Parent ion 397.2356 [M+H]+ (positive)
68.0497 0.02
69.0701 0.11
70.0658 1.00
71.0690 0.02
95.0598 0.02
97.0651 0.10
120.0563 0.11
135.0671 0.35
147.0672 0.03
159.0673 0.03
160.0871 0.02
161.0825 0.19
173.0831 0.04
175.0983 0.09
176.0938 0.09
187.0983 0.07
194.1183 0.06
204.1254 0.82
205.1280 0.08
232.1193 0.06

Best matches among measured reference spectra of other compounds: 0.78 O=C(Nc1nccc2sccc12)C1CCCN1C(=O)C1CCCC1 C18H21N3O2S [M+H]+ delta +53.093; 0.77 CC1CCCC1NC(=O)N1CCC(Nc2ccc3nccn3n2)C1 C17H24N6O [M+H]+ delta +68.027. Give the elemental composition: C21H28N6O2. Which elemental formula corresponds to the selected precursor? C21H29N6O2+. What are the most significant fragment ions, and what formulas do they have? 204.1254 C10H14N5+, 135.0671 C6H7N4+, 70.0658 C4H8N+. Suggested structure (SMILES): O=C(C1CCCN1C(=O)C1CCCC1)N1CCC(Nc2ccc3nccn3n2)C1. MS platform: Bruker timsTOF Pro 2. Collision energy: 60 eV. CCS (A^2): 198.3.
